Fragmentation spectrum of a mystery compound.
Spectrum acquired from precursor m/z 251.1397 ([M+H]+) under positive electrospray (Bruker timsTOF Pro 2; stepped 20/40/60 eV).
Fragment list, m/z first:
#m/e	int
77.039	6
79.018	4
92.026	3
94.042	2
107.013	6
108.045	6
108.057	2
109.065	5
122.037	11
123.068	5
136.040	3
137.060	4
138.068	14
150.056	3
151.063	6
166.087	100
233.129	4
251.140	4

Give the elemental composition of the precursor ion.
C13H19N2O3+
What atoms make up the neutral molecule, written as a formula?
C13H18N2O3
Present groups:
lactam; methoxy; secondary amine; benzene ring
Any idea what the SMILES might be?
CNC1CCN(c2cc(OC)cc(OC)c2)C1=O
